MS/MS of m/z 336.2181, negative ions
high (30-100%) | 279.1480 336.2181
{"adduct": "[M-H]-", "formula": "C20H27N5", "precursor_ion": "C20H26N5-", "fragments": "279.1480 C16H17N5-", "rdbe": "10", "smiles": "CCCCNc1cc(C)nc2nc(-c3ccc(C(C)(C)C)cc3)nn12", "name": "N-butyl-2-(4-tert-butylphenyl)-5-methyl-[1,2,4]triazolo[1,5-a]pyrimidin-7-amine", "instrument": "Orbitrap ID-X", "collision_energy": "NCE 60"}
